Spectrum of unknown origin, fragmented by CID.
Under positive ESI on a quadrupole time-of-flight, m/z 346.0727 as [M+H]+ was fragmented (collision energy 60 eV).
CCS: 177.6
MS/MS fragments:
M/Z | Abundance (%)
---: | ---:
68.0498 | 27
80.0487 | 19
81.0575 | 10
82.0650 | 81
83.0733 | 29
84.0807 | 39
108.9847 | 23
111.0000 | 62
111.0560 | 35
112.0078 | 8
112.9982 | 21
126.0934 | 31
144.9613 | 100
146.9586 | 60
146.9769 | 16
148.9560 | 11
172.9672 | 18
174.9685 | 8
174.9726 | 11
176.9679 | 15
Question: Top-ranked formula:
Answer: C14H17Cl2N3O3
Question: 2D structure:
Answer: NC(=O)NC1CCN(C(=O)COc2ccc(Cl)c(Cl)c2)CC1
